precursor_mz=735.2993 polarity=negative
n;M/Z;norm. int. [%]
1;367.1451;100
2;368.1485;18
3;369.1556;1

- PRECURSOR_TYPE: [2M-H]-
- What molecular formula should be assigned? C24H20N2O2
- What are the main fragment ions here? 367.1451 C24H19N2O2-
- Hydrogen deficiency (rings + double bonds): 16
- MS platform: Bruker timsTOF Pro 2
- CE: 20 eV
- Collision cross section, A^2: 268.3
